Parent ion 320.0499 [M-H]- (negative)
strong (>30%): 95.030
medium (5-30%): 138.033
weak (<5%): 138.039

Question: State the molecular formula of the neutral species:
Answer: C16H13ClFNO3
Question: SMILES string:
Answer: O=C(O)CC(NC(=O)c1ccc(F)cc1)c1cccc(Cl)c1
Question: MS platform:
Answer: Bruker timsTOF Pro 2
Question: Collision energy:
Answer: 60 eV
Question: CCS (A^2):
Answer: 176.1
